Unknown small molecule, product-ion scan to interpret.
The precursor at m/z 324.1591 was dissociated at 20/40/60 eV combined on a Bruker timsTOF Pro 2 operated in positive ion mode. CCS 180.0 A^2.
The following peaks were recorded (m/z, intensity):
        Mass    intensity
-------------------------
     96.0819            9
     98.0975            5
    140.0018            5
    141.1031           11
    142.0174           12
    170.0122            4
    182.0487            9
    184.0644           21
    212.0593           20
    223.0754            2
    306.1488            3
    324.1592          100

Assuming [M+H]+, what neutral mass results? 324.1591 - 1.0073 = 323.1518 Da.
formula_candidates=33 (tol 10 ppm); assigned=C15H22ClN5O; error=+1.7 ppm; rdbe=7
With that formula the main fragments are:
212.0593 C9H11ClN3O+, loss of C6H12N2
184.0644 C8H11ClN3+, loss of C7H12N2O
182.0487 C8H9ClN3+, loss of C7H14N2O
170.0122 C6H5ClN3O+, loss of C9H18N2
142.0174 C5H5ClN3+, loss of C10H18N2O
141.1031 C7H13N2O+, loss of C8H10ClN3
140.0018 C5H3ClN3+, loss of C10H20N2O
98.0975 C6H12N+, loss of C9H11ClN4O
96.0819 C6H10N+, loss of C9H13ClN4O
Fragment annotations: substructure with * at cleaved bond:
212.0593 *C(=O)c1nc(N2CCCC2)ncc1Cl
184.0644 *c1nc(N2CCCC2)ncc1Cl
182.0487 *c1nc(N2CCCC2)ncc1Cl
170.0122 *CNC(=O)c1nc(*)ncc1Cl
Answer: C15H22ClN5O, CN1CCC(CNC(=O)c2nc(N3CCCC3)ncc2Cl)C1
